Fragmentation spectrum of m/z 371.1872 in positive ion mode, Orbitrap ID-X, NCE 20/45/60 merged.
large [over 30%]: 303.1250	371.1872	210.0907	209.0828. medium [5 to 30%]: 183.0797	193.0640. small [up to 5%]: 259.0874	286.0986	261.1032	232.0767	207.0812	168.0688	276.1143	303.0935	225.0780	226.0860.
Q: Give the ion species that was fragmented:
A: [M+H]+
Q: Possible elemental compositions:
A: C13H31N4O4PS (-1.2 ppm), C23H22N4O (+1.5 ppm), C19H27FO6 (+2.0 ppm), C15H26F4N4S (-4.1 ppm); 33 CHNOPSFCl formulas within 5 ppm
Q: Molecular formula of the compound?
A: C23H22N4O
Q: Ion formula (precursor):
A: C23H23N4O+
Q: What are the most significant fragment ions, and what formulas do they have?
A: 303.1250 C18H15N4O+; 259.0874 C17H11N2O+; 209.0828 C12H9N4+
Q: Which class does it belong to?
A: Benzene and substituted derivatives / Diphenylethers
Q: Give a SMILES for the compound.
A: Nc1ncnc2c1c(-c1ccc(Oc3ccccc3)cc1)cn2C1CCCC1
